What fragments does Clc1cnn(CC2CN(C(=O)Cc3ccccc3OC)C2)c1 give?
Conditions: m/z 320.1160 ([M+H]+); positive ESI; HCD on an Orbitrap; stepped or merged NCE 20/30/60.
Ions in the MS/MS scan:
strong (>30%): 91.054 121.065 173.048 320.116
medium (5-30%): 93.070 109.064 155.037 218.118
